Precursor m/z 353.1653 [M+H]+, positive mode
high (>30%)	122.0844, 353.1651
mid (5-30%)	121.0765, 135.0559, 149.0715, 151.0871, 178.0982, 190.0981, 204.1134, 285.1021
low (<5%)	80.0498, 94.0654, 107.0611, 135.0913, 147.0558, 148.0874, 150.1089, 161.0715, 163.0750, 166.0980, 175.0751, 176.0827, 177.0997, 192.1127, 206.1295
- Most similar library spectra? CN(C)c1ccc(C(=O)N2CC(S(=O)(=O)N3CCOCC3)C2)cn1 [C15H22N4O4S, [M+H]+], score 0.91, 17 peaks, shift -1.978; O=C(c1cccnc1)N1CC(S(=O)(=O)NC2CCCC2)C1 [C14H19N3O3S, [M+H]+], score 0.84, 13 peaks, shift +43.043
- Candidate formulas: C16H24N4O3S (+3.2 ppm), C8H20F4N8O3 (-4.0 ppm), C13H22F2N4O5 (+6.2 ppm), C13H25F5N2OS (-7.8 ppm); 56 CHNOPSFCl formulas within 10 ppm
- Give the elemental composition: C16H24N4O3S
- What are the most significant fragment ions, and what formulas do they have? 190.0981 C10H12N3O+; 178.0982 C9H12N3O+; 149.0715 C8H9N2O+; 122.0844 C7H10N2+; 121.0765 C7H9N2+
- Detected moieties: amide, sulfonamide, pyridine
- Inferred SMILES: C1CCC(NS(=O)(=O)C2CN(C(=O)c3ccc(N(C)C)nc3)C2)C1
- MS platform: Bruker timsTOF Pro 2
- CE: stepped 20/40/60 eV
- Collision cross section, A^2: 193.8
